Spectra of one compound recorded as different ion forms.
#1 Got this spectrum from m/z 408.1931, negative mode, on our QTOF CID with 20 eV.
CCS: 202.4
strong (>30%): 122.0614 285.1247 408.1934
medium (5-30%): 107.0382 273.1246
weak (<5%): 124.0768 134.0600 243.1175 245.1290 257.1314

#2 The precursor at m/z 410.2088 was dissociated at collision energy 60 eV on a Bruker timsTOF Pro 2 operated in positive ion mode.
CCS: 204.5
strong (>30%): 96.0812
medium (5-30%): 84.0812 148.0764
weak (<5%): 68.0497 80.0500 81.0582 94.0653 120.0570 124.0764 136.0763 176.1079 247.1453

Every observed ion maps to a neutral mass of 409.2004 from 408.1931 as [M-H]-, 409.2015 from 410.2088 as [M+H]+.
{"formula": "C23H27N3O4", "fragments": "from the [M-H]- precursor, 285.1247 C16H17N2O3-; 273.1246 C15H17N2O3-; 134.0600 C8H8NO-; 122.0614 C7H8NO-; 107.0382 C6H5NO-", "smiles": "COc1ccccc1NC(=O)CN1CCCCC1C(=O)Nc1ccc2c(c1)CCO2"}
